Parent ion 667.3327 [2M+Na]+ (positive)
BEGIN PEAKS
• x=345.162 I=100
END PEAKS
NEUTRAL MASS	322.1715
FORMULA	C17H26N2O2S
PRECURSOR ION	C34H52N4NaO4S2+
SMILES	CC(C)(C)c1nc(CN2C(C(=O)O)CC3CCCCC32)cs1
NAME	1-[(2-tert-butyl-1,3-thiazol-4-yl)methyl]-octahydro-1H-indole-2-carboxylic acid
INSTRUMENT	Bruker timsTOF Pro 2
COLLISION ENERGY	20/40/60 eV combined
CCS	254.7
